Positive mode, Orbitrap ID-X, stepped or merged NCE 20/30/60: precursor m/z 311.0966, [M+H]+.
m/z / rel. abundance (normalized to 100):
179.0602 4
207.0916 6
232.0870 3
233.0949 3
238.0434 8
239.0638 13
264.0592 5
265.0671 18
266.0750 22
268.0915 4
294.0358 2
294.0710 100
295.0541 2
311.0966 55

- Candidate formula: C16H14N4OS
- Which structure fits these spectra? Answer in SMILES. NC(=O)c1sc2nc3c(c(-c4cccnc4)c2c1N)CCC3
